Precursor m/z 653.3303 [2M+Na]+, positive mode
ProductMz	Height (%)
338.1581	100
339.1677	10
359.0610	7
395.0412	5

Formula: C16H21N5O2
Instrument: Bruker timsTOF Pro 2
Collision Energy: 60 eV
Ccs: 238.6
